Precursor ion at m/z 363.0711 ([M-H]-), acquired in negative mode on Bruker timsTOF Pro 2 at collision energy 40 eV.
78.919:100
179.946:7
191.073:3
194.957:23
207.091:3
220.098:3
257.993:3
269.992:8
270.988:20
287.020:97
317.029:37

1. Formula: C17H21BrN2O2
2. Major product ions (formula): 317.029 C15H14BrN2O-; 287.020 C14H12BrN2-; 270.988 C13H8BrN2-; 269.992 C14H9BrN-; 257.993 C13H9BrN-; 194.957 C7H4BrN2-; 179.946 C7H3BrN-; 78.919 Br-
3. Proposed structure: CCOC1CC(Nc2ccc(Br)cc2C#N)C12CCOCC2
4. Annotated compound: 5-bromo-2-({3-ethoxy-7-oxaspiro[3.5]nonan-1-yl}amino)benzonitrile
